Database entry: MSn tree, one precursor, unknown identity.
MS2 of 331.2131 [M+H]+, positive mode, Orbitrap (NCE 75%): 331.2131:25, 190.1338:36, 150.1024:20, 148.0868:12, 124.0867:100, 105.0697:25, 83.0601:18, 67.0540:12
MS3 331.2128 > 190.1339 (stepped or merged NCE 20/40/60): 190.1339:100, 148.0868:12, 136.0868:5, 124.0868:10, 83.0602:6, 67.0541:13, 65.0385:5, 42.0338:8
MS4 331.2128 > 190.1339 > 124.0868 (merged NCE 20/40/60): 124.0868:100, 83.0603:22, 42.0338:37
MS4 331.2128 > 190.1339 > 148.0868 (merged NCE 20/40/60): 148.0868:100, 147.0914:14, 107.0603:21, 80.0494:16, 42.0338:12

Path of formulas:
C18H27N4O2+ -(C7H11NO2)-> C11H16N3+ -(C5H6)-> C6H10N3+
C18H27N4O2+ -(C7H11NO2)-> C11H16N3+ -(C3H6)-> C8H10N3+
formula: C18H26N4O2
smiles: C12(CC3CCC(C1)N3c1cc(C)nc(C)n1)CN(C)C(=O)C(C)O2
